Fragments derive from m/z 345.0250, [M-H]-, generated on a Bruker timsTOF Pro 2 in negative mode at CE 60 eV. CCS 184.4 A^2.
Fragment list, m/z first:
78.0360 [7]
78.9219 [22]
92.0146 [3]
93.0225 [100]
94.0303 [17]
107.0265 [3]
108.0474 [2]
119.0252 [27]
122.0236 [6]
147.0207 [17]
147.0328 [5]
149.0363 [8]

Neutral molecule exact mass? 346.0317. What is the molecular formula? C16H15BrN2O2. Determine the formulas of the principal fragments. 149.0363 C7H5N2O2-, 147.0207 C7H3N2O2-, 119.0252 C6H3N2O-, 94.0303 C5H4NO-, 93.0225 C5H3NO-. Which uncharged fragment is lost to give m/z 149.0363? C9H9Br. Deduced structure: C(=O)(c1cncc(O)c1)N1CC(Cc2ccc(Br)cc2)C1. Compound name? 5-{3-[(4-bromophenyl)methyl]azetidine-1-carbonyl}pyridin-3-ol.
